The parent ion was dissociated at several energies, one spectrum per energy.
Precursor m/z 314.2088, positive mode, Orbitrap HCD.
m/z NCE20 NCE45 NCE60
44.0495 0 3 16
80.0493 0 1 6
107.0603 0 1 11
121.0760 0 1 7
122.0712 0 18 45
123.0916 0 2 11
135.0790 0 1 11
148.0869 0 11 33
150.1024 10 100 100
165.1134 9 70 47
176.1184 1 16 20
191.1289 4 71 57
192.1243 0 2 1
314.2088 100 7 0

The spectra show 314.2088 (C16H24N7+) as the strongest signal at low energy, with 150.1024 (C8H12N3+) taking its place at high energy.
- What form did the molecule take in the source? [M+H]+
- Peak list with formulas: 191.1289 C10H15N4+; 176.1184 C10H14N3+; 165.1134 C8H13N4+; 150.1024 C8H12N3+; 148.0869 C8H10N3+; 135.0790 C7H9N3+; 122.0712 C6H8N3+; 107.0603 C6H7N2+
- Give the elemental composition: C16H23N7
- Compound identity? 6-[4-(6-Ethylpyrimidin-4-yl)piperazin-1-yl]-N,N-dimethylpyridazin-3-amine
- Best-matching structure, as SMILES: CCc1cc(N2CCN(c3ccc(N(C)C)nn3)CC2)ncn1
